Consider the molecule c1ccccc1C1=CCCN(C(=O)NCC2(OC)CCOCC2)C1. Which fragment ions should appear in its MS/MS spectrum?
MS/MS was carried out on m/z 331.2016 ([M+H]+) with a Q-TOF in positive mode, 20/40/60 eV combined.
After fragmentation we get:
91.055 10 / 97.065 10 / 115.055 12 / 127.055 8 / 128.063 47 /
131.086 8 / 132.082 5 / 141.070 6 / 143.085 20 / 158.061 6 /
158.097 5 / 160.113 27 / 167.073 6 / 168.081 6 / 186.092 88 /
269.166 6 / 299.176 100
CCS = 186.1
